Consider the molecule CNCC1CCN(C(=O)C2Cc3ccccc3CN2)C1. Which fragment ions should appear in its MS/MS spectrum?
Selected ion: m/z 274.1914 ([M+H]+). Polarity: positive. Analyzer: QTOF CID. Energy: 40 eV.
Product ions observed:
[132.0815, 1000], [130.0656, 493], [117.0579, 79], [115.1237, 64], [115.0548, 56], [84.0818, 56], [105.0702, 37]
Ion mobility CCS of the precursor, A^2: 167.3
